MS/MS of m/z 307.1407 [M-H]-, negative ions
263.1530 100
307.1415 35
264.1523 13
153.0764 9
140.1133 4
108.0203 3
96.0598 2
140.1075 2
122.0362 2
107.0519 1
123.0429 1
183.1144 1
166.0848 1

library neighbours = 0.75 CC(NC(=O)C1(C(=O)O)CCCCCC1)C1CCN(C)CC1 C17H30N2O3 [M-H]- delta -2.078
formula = C14H20N4O4
precursor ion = C14H19N4O4-
neutral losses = CO2 (carbon dioxide) to 263.1530
smiles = C(=O)(O)Cn1cc(NC(=O)CN2CCCCCCC2=O)cn1
instrument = Bruker timsTOF Pro 2
collision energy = 20/40/60 eV combined
ccs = 169.9
